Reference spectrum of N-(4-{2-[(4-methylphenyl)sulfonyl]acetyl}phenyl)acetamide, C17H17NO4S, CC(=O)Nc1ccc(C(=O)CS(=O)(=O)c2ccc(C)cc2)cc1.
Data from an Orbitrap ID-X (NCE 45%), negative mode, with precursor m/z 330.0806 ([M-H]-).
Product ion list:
mz:
155.0173 154.0095 147.0690 175.0640 107.0502 195.0124 63.9622 169.0330 134.0612 224.1084 330.0815 160.0405
RelativeIntensity:
1.00 0.63 0.44 0.43 0.41 0.39 0.38 0.34 0.30 0.25 0.21 0.17
annotation:
[C7H7O2S-] [C7H6O2S-] [C9H9NO-] [C10H9NO2-] [C7H7O-] [C9H7O3S-] [O2S-] [C8H9O2S-] [C8H8NO-] - [C17H16NO4S-] [C9H6NO2-]
